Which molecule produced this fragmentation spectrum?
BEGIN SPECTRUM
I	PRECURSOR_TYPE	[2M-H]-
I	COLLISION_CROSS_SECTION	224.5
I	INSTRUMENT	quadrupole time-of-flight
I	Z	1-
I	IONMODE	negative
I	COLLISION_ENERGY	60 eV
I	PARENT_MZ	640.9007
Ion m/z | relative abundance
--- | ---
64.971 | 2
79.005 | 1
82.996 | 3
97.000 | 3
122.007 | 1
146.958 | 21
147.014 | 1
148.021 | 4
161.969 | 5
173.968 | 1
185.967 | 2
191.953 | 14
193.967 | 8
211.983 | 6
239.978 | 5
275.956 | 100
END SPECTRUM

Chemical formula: C10H8ClNO5S2
Putative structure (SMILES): O=C(O)c1cc(S(=O)(=O)NCc2ccc(Cl)o2)cs1
